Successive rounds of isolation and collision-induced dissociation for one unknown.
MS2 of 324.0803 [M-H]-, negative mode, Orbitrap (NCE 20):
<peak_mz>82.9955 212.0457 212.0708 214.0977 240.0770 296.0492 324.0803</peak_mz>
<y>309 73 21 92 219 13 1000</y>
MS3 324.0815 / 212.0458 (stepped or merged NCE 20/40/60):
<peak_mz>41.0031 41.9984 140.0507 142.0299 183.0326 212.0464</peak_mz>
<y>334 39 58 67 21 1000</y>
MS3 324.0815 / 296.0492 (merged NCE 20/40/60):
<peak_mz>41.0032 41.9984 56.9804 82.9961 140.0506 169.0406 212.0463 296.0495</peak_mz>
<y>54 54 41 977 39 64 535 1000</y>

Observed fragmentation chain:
C17H14N3O2S-, minus C6H8S gives C11H6N3O2-
C17H14N3O2S-, minus C2H4 gives C15H10N3O2S-
formula: C17H15N3O2S
smiles: CCOc1ccc(-c2cccc(NC(=O)c3cccs3)c2)nn1
